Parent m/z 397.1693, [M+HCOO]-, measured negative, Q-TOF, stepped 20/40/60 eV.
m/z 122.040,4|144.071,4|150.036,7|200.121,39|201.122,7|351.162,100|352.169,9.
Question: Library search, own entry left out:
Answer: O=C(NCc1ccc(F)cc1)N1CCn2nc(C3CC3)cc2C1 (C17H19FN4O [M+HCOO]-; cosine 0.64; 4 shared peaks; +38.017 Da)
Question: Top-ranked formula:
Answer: C20H21FN4O
Question: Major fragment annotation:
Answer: 351.162 C20H20FN4O-; 150.036 C8H5FNO-; 122.040 C7H5FN-
Question: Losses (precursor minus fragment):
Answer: CH2O2 (formic acid from the adduct) to 351.162
Question: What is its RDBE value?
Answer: 12
Question: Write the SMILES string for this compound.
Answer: Cc1ccc(-n2nc(C)c(NC(=O)NCc3ccc(F)cc3)c2C)cc1
